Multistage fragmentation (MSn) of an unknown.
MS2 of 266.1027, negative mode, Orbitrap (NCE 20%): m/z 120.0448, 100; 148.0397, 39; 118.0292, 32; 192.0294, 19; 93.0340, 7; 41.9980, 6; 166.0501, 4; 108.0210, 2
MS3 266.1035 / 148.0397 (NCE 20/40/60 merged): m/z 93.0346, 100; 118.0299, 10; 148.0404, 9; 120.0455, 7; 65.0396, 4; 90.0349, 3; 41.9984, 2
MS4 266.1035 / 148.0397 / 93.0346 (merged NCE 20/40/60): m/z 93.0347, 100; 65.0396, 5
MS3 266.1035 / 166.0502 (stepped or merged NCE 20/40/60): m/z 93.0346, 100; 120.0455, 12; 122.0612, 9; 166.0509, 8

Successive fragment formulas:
C13H16NO5-, minus C5H10O3 gives C8H6NO2-, minus C2HNO gives C6H5O-
C13H16NO5-, minus C5H8O2 gives C8H8NO3-
{"adduct": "[M-H]-", "formula": "C13H17NO5", "smiles": "CC(C)(C)OC(=O)NC(C(=O)O)c1ccc(O)cc1"}
